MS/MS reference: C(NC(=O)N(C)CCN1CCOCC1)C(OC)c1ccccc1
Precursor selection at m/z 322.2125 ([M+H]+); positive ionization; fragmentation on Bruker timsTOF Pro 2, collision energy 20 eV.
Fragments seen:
114.0921 / 18 C6H12NO+; 145.1345 / 100 C7H17N2O+; 171.1135 / 5 C8H15N2O2+; 203.1186 / 38 C12H15N2O+; 235.1446 / 53 C13H19N2O2+; 290.1872 / 6 C16H24N3O2+; 322.2130 / 44 C17H28N3O3+
